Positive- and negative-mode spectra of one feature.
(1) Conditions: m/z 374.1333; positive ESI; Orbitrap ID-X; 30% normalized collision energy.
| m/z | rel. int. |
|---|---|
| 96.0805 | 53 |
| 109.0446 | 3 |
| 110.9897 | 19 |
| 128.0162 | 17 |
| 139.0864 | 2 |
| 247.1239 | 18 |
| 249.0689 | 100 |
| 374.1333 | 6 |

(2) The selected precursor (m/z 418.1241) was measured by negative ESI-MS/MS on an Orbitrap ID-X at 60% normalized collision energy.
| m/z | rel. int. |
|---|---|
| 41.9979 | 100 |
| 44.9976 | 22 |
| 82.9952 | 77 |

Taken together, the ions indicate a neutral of 373.1260 from 374.1333 as [M+H]+; 373.1259 from 418.1241 as [M+HCOO]-.
Which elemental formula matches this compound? C19H20FN3O2S. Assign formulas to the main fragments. from the [M+HCOO]- precursor, 41.9979 CNO-. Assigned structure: C(=O)(NC1CC2CC1N(C(=O)NCc1cccc(F)c1)C2)c1cccs1. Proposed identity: N-[(3-FLUOROPHENYL)METHYL]-6-(THIOPHENE-2-AMIDO)-2-AZABICYCLO[2.2.1]HEPTANE-2-CARBOXAMIDE.
